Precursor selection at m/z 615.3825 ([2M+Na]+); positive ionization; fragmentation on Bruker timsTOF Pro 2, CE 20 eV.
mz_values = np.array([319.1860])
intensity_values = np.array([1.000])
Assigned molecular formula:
C13H24N6O2
